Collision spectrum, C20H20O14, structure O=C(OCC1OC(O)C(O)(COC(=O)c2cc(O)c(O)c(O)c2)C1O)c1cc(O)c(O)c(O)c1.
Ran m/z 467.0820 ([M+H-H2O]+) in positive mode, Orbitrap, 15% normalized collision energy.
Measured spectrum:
+++ > 30 %:
153.0181
++ 5–30 %:
297.0613
+ ≤ 5 %:
127.0391, 467.0838
